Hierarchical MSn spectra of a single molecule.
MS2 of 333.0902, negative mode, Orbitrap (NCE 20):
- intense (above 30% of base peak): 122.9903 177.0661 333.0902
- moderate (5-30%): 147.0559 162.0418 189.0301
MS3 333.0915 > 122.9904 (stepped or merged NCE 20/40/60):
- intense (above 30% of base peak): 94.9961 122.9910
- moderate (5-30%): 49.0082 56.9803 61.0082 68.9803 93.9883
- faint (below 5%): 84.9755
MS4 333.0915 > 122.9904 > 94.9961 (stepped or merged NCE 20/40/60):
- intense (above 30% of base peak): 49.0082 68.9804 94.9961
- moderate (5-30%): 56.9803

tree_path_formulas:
C16H17N2O4S- -(C10H14N2O3)-> C6H3OS- -(CO)-> C5H3S-
{"adduct": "[M-H]-", "formula": "C16H18N2O4S", "smiles": "COc1cc(OC)c(OC)cc1C=NNC(=O)Cc1cccs1"}
